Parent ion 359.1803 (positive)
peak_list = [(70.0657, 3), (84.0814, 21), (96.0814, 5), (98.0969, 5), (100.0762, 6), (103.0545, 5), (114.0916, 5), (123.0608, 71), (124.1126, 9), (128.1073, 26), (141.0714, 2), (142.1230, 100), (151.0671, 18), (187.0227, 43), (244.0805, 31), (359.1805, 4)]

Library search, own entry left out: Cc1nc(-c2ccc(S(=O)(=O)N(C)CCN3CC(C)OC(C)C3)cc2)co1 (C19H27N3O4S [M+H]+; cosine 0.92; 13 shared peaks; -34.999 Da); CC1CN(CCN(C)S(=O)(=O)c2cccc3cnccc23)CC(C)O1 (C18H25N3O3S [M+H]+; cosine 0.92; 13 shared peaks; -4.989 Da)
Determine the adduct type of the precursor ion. [M+H]+
Which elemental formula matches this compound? C17H27FN2O3S
Major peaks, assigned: 187.0227 C8H8FO2S+, 142.1230 C8H16NO+, 123.0608 C8H8F+
Characteristic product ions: 100.0762 = methylene-morpholinium
Connectivity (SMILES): C(CN(C)S(=O)(=O)c1cc(C)c(F)c(C)c1)N1CC(C)OC(C)C1
Which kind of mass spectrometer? Bruker timsTOF Pro 2
Energy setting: 40 eV
Collision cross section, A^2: 186.2
